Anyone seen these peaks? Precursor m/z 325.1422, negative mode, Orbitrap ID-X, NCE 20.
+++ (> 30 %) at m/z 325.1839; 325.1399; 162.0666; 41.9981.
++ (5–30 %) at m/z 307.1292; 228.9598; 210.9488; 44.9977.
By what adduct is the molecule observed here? [M-H]-. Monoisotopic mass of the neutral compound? 326.1491. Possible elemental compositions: C13H27O7P (+0.1 ppm), C16H18N6O2 (+1.1 ppm), C11H21F3N6S (-1.8 ppm), C21H23FS (-3.0 ppm); 23 CHNOPSFCl formulas within 5 ppm. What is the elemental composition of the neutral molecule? C16H18N6O2. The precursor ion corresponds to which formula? C16H17N6O2-. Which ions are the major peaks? 162.0666 C8H8N3O-, 41.9981 CNO-.
